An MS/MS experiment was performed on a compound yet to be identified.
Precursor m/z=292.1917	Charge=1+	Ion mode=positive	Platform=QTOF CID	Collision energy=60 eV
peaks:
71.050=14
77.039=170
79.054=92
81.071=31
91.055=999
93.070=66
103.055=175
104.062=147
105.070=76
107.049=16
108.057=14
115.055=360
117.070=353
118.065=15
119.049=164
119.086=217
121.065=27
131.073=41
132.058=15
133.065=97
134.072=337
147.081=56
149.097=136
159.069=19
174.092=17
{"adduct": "[M+H]+", "precursor_ion": "C17H26NO3+", "diagnostic_ions": "91.055 = benzyl/tropylium; 77.039 = phenyl", "formula": "C17H25NO3", "groups": "amide; methoxy; benzene ring", "smiles": "C1(C)OCCCC1C(=O)NCCc1ccc(C)c(OC)c1", "name": "N-[2-(3-methoxy-4-methylphenyl)ethyl]-2-methyloxane-3-carboxamide"}
